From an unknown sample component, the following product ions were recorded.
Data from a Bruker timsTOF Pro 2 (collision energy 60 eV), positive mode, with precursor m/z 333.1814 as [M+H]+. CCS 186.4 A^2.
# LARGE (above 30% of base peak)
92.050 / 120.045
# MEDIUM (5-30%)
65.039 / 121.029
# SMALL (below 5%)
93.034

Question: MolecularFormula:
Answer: C18H24N2O4
Question: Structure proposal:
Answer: CCC1CCCCN1C(=O)COC(=O)c1ccc(NC(C)=O)cc1
